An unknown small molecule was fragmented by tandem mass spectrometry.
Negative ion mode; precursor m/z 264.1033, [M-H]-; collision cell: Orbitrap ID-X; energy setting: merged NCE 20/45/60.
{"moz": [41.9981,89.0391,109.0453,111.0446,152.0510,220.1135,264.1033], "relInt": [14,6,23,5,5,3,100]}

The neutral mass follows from [M-H]- as 264.1033 + 1.0073 = 265.1106 Da.
Considering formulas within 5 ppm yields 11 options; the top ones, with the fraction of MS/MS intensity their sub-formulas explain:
C9H17ClFN5O 0.0 ppm, 66%
C8H17FN5O2P +0.7 ppm, 100%
C12H18F3NS -2.4 ppm, 53%
C7H13F2N7O2 +2.6 ppm, 95%
C14H16FNO3 -3.2 ppm, 100%
Equal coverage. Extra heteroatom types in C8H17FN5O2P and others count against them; C14H16FNO3 stands (-3.2 ppm, RDBE 7).
Observed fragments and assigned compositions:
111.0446 C6H7O2-, loss of C8H8FNO
109.0453 C7H6F-, loss of C7H9NO3
89.0391 C7H5-, loss of C7H10FNO3
41.9981 CNO-, loss of C13H15FO2; cyanate
Cleavage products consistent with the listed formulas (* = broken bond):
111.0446 *C1CCC(C(=O)O)C1
109.0453 *c1cc(F)ccc1C
89.0391 *c1ccc(C)c(*)c1
The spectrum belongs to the C14H16FNO3 compound Cc1ccc(F)cc1C(=O)NC1CCC(C(=O)O)C1.
